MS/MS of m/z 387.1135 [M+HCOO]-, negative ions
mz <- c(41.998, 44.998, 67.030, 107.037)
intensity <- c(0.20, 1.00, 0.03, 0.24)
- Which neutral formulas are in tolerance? C17H18N4O2S (+0.7 ppm), C8H18F4N4O6 (-2.8 ppm), C14H25ClFO4P (-2.9 ppm); 35 CHNOPSFCl formulas within 5 ppm
- Top-ranked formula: C17H18N4O2S
- Any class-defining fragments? 41.998 = cyanate
- What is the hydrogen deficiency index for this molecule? 11
- SMILES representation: COc1ccccc1NC(=O)NCC(c1cccs1)n1cccn1
- MS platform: Orbitrap ID-X
- CE: 60% (normalized)
